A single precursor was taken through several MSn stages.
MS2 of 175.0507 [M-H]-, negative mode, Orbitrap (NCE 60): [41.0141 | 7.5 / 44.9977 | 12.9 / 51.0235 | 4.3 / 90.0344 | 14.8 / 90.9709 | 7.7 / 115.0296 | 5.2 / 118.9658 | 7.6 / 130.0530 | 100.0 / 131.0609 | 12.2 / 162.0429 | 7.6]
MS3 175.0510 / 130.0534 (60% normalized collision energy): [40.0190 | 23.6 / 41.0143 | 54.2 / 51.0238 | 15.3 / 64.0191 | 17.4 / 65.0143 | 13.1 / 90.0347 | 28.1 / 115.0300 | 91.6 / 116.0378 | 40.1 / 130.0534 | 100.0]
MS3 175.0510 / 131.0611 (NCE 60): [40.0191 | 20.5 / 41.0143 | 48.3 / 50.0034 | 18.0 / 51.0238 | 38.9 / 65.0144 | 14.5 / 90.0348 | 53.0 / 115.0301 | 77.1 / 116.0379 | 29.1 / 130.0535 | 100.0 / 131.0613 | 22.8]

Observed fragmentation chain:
C9H7N2O2-, minus CHO2 gives C8H6N2-
C9H7N2O2-, minus CO2 gives C8H7N2-
1. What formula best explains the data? C9H8N2O2
2. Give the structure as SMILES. Cc1c(C(=O)O)ccc2cncn12
3. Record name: 5-methylimidazo[1,5-a]pyridine-6-carboxylic acid
